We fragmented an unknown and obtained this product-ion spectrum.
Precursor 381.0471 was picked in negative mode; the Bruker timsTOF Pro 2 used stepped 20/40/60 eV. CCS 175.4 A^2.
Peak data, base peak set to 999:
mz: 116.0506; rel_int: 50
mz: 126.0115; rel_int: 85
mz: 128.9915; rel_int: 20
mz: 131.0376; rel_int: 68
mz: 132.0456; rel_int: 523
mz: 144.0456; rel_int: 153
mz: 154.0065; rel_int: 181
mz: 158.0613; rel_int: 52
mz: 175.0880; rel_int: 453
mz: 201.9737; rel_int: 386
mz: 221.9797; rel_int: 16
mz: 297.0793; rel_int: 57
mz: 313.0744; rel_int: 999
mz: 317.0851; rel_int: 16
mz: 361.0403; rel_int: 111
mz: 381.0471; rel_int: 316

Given [M-H]-, one obtains M = 381.0471 + 1.0073 = 382.0544 Da.
203 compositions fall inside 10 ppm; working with C17H16ClFN2O3S (-2.7 ppm; RDBE 10).
Fragment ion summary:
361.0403 C17H14ClN2O3S-, loss of hydrogen fluoride (FH)
201.9737 C7H5ClNO2S-, loss of C10H10FNO
175.0880 C10H11N2O-, loss of C7H4ClFO2S
158.0613 C10H8NO-, loss of C7H7ClFNO2S
144.0456 C9H6NO-, loss of C8H9ClFNO2S
132.0456 C8H6NO-, loss of C9H9ClFNO2S
116.0506 C8H6N-, loss of C9H9ClFNO3S
Putative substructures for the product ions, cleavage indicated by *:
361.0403 *c1ccc(Cl)cc1CS(=O)(=O)NCCN1C(=O)Cc2ccccc21
201.9737 *NS(=O)(=O)Cc1cc(Cl)ccc1*
175.0880 *NCCN1C(=O)Cc2ccccc21
158.0613 *CCN1C(=O)Cc2ccccc21
Taken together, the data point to c1cc(F)c(CS(=O)(=O)NCCN2C(=O)Cc3ccccc32)cc1Cl (C17H16ClFN2O3S).
